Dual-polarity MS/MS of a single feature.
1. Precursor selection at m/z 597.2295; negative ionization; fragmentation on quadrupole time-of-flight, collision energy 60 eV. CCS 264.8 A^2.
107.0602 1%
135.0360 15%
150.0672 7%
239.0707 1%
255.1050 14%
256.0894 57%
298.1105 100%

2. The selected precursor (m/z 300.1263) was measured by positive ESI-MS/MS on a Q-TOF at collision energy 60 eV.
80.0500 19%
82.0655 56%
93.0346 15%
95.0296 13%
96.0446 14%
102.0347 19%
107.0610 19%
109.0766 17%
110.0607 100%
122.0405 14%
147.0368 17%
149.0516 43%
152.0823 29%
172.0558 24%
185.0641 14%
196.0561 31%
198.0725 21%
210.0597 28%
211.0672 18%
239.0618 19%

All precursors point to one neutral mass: 299.1184 from 597.2295 as [2M-H]-, 299.1190 from 300.1263 as [M+H]+.
Composition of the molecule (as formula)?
C15H14FN5O
MS2 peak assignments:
from the [M+H]+ precursor, 239.0618 C14H8FN2O+; 172.0558 C11H7FN+; 152.0823 C7H10N3O+; 149.0516 C8H6FN2+; 147.0368 C8H4FN2+
Structure, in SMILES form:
N#Cc1c(F)cccc1N1CCC(c2cc(O)nc(N)n2)C1
